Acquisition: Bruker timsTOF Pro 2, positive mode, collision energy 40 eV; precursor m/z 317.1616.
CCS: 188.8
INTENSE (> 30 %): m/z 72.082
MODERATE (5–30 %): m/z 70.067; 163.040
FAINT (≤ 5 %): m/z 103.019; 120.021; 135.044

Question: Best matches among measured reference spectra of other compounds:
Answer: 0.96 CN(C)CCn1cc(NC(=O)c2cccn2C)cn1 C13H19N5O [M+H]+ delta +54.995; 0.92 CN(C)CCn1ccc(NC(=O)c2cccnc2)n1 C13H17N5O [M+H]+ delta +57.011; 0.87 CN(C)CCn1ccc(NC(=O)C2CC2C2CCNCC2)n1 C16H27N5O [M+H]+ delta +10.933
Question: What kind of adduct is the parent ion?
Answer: [M+H]+
Question: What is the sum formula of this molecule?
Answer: C16H20N4O3
Question: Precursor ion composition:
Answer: C16H21N4O3+
Question: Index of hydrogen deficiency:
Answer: 9
Question: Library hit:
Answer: methyl 4-({1-[2-(dimethylamino)ethyl]-1H-pyrazol-4-yl}carbamoyl)benzoate
Question: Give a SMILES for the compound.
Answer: COC(=O)c1ccc(C(=O)Nc2cnn(CCN(C)C)c2)cc1
